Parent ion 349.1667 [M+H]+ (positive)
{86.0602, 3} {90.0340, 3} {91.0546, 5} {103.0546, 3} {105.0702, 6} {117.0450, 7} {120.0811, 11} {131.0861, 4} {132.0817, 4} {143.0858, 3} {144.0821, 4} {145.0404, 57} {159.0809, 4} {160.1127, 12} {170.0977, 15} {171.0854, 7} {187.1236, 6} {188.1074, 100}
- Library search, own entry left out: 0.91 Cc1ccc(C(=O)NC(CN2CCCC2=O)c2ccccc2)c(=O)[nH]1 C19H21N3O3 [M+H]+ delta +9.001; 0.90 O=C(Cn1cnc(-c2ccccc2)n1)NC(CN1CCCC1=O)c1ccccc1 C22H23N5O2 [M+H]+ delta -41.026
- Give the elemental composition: C20H20N4O2
- Predicted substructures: amide; lactam; benzene ring; pyrazole
- What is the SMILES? O=C(NC(CN1CCCC1=O)c1ccccc1)c1cccc2cn[nH]c12
- Which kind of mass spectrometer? Bruker timsTOF Pro 2
- Energy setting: 40 eV
- Collision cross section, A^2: 182.1
